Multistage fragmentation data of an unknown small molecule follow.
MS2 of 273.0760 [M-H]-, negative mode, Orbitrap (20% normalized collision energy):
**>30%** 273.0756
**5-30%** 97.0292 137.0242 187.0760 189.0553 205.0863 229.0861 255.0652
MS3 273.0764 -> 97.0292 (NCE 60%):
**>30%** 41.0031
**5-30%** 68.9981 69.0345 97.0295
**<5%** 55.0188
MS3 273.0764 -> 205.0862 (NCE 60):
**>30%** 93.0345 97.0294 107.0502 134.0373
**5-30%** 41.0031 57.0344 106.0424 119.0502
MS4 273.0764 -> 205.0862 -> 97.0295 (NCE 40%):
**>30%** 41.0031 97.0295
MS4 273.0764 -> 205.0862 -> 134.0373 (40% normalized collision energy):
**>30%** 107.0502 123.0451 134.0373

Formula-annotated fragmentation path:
C15H13O5- -(C10H8O3)-> C5H5O2-
C15H13O5- -(C3O2)-> C12H13O3- -(C7H8O)-> C5H5O2-
C15H13O5- -(C3O2)-> C12H13O3- -(C4H7O)-> C8H6O2-
Formula	C15H14O5
Np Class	Shikimates and Phenylpropanoids / Flavonoids / Flavan-3-ols
Name	(+)-Afzelechin
Smiles	Oc1ccc(C2Oc3cc(O)cc(O)c3CC2O)cc1
Reported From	Prunus persica, Cassia fistula, Camellia sinensis, Corymbia calophylla and others
